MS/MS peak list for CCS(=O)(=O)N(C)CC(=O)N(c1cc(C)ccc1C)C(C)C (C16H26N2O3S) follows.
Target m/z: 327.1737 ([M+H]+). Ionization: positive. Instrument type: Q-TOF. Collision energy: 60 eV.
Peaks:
m/z=77.0394, I=8
m/z=79.0552, I=12
m/z=103.0553, I=18
m/z=105.0706, I=92
m/z=106.0661, I=33
m/z=107.0740, I=100
m/z=117.0580, I=32
m/z=119.0746, I=6
m/z=120.0819, I=8
m/z=121.0889, I=9
m/z=122.0974, I=73
m/z=123.0817, I=18
m/z=131.0738, I=8
m/z=132.0818, I=39
m/z=134.0971, I=12
m/z=136.0431, I=11
m/z=147.0680, I=5
m/z=148.1128, I=9
m/z=150.0920, I=37
m/z=160.0761, I=6
